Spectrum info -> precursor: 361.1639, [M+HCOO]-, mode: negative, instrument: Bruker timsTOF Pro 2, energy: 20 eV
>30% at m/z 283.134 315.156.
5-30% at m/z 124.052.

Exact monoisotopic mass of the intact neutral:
316.1648
Determine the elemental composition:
C15H20N6O2
Losses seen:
CH2O2 (formic acid from the adduct) to 315.156
Structure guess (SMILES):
COC1CC(CNC(=O)c2cnn(C)c2)N(c2ccncn2)C1
